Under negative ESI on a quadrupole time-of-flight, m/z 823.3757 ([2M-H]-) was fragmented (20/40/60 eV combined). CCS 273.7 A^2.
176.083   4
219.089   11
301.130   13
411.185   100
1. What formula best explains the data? C22H25FN4O3
2. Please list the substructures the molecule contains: amide; alcohol; benzene ring; piperidine; pyrazole; pyrimidine; aryl fluoride
3. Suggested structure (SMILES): Cc1nc2cc(=O)[nH]n2c(C)c1CC(=O)N1CCC(O)(Cc2ccc(F)cc2)CC1
